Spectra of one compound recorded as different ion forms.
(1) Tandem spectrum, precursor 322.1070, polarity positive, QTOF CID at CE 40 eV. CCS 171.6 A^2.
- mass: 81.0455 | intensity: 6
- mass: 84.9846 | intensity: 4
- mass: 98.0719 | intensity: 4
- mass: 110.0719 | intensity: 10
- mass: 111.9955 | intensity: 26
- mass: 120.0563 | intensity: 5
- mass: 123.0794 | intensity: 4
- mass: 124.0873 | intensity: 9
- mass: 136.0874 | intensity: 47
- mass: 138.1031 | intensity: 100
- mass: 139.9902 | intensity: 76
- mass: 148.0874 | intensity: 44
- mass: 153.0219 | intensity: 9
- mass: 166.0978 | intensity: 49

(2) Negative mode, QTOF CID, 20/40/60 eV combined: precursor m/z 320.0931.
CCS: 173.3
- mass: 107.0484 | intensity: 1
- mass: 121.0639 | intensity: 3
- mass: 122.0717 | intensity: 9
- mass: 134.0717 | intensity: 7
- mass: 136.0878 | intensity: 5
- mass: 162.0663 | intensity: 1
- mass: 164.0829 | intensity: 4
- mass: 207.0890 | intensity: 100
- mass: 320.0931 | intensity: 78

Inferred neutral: 321.0997 from 322.1070 as [M+H]+; 321.1004 from 320.0931 as [M-H]-
Formula: C14H16ClN5O2
Fragments: from the [M+H]+ precursor, 166.0978 C8H12N3O+, 148.0874 C8H10N3+, 139.9902 C6H3ClNO+, 138.1031 C7H12N3+, 136.0874 C7H10N3+
Smiles: CCc1nc(C2COCC2NC(=O)c2ccncc2Cl)n[nH]1
